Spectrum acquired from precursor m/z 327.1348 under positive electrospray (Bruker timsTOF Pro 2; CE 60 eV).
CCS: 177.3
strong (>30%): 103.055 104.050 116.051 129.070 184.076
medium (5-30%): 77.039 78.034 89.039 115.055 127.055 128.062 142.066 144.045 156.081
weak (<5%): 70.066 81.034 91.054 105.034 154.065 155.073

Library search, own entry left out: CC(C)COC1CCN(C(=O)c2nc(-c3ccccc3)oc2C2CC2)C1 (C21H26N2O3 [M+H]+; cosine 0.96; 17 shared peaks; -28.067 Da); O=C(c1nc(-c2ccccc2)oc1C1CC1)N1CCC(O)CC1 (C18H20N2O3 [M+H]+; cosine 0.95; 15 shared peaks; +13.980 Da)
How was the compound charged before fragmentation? [M+H]+
Formula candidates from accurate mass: C18H18N2O4 (+2.7 ppm), C8H17ClF2N10 (-5.8 ppm), C11H15FN8O3 (+7.4 ppm), C7H19F4N6O2P (+9.8 ppm); 55 CHNOPSFCl formulas within 10 ppm
What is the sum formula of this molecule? C18H18N2O4
What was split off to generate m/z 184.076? C6H9NO3
Which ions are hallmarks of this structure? 77.039 = phenyl
What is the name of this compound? (2R)-1-(5-cyclopropyl-2-phenyl-1,3-oxazole-4-carbonyl)pyrrolidine-2-carboxylic acid
Suggested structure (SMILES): O=C(O)C1CCCN1C(=O)c1nc(-c2ccccc2)oc1C1CC1
